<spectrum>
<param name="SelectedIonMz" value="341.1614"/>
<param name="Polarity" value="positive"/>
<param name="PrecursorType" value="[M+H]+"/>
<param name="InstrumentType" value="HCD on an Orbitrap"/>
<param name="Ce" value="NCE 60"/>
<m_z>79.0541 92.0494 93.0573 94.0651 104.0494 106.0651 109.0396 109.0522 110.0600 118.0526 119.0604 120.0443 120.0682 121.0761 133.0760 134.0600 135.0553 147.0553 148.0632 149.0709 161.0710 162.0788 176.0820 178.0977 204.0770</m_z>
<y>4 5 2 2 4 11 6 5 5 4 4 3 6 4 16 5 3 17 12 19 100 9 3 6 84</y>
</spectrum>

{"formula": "C18H20N4O3", "smiles": "c1cccc(OCC)c1NC(=O)NCc1ccc(-c2ccnn2C)o1"}
